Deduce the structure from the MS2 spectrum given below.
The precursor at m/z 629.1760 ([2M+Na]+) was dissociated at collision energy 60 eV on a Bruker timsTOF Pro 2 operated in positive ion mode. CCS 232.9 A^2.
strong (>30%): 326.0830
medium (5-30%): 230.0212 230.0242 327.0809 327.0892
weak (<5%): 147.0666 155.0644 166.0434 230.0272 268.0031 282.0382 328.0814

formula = C16H17NO3S
smiles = O=S(=O)(NC1C=CC(CO)C1)c1cccc2ccccc12
name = N-[(1S,4R)-4-(hydroxymethyl)cyclopent-2-en-1-yl]naphthalene-1-sulfonamide
